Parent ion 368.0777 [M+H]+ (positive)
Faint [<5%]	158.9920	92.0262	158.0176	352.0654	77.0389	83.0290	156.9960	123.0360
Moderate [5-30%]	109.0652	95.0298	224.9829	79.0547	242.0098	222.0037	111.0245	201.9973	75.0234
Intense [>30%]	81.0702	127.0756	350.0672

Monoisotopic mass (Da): 367.0701
Provide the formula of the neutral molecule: C14H16F3NO5S
What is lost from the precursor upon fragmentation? H2O (water) to 350.0672
Which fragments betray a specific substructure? 77.0389 = phenyl
What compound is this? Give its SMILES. O=C(O)C1CCC(NS(=O)(=O)c2ccccc2OC(F)(F)F)CC1
MS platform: Bruker timsTOF Pro 2
Energy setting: 20/40/60 eV combined
Collision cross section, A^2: 168.6
